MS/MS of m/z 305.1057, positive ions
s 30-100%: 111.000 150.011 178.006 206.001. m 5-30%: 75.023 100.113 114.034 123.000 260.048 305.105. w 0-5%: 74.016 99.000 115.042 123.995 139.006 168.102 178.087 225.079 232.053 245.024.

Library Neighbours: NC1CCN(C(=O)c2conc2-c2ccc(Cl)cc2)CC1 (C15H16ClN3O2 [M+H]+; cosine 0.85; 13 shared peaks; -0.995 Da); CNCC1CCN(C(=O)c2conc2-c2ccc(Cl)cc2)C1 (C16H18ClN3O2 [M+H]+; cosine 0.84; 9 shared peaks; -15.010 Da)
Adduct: [M+H]+
Neutral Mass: 304.0979
Formula: C16H17ClN2O2
Fragments: 206.001 C10H5ClNO2+; 178.006 C9H5ClNO+; 150.011 C8H5ClN+
Smiles: C=C(C)CN(CC)C(=O)c1conc1-c1ccc(Cl)cc1
Name: 3-(4-chlorophenyl)-N-ethyl-N-(2-methylprop-2-en-1-yl)-1,2-oxazole-4-carboxamide
Instrument: Bruker timsTOF Pro 2
Collision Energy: 20/40/60 eV combined
Ccs: 168.7
